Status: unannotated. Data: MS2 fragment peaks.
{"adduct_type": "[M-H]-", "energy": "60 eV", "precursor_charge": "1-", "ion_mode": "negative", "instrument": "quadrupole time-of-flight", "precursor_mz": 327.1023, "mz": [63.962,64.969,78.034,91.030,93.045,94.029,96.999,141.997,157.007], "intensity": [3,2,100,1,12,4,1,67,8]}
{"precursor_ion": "C14H19N2O5S-", "fragments": "157.007 C5H5N2O2S-, 141.997 C5H4NO2S-, 94.029 C5H4NO-, 78.034 C5H4N-", "formula": "C14H20N2O5S", "rdbe": "6", "groups": "carboxylic acid; sulfonamide; pyridine", "smiles": "CCC(NS(=O)(=O)c1ccc(C(=O)O)nc1)C1CCCCO1", "name": "5-{[1-(oxan-2-yl)propyl]sulfamoyl}pyridine-2-carboxylic acid"}
